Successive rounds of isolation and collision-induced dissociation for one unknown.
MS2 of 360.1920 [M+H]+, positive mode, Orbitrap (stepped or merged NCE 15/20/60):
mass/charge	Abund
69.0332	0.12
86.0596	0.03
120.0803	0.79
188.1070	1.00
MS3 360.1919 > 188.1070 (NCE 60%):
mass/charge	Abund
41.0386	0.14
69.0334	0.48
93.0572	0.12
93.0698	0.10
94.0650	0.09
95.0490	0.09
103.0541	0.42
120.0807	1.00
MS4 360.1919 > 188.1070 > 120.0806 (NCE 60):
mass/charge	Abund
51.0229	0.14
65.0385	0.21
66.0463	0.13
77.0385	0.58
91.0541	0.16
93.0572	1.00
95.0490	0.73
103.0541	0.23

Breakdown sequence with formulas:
C19H26N3O4+ -(C7H12N2O3)-> C12H14NO+ -(C4H4O)-> C8H10N+
1. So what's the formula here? C19H25N3O4
2. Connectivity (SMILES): CC(=O)N1CC(O)CC1C(=O)NC(C)c1ccc(NC(=O)C2CC2)cc1
